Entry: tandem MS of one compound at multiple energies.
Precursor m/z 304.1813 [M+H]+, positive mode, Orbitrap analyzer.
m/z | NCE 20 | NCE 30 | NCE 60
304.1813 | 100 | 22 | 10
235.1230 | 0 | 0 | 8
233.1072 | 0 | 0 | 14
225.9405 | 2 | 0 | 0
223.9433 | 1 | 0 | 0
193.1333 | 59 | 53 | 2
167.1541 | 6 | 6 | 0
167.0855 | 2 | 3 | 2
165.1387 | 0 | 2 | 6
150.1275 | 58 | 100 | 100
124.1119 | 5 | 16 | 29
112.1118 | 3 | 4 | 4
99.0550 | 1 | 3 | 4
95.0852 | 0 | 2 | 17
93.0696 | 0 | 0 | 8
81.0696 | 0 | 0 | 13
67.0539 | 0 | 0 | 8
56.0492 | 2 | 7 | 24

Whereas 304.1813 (C17H23FN3O+) is the most intense fragment under gentle conditions, 150.1275 (C10H16N+) prevails under harsh ones.
Deduce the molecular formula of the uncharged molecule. C17H22FN3O
SMILES: O=C(Nc1ccccc1F)N1CC(N2CC3CCCC3C2)C1
